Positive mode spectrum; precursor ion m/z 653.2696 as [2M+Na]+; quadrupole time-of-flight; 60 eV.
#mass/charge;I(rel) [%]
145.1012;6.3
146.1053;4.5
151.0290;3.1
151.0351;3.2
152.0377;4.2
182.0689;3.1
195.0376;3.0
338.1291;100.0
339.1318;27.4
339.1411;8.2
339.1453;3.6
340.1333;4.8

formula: C17H21N3OS
fragments: 152.0377 C5H9N2NaS+, 145.1012 C11H13+
smiles: CC1CC1C(NC(=O)N(C)Cc1nccs1)c1ccccc1
name: 3-methyl-1-[(2-methylcyclopropyl)(phenyl)methyl]-3-[(1,3-thiazol-2-yl)methyl]urea
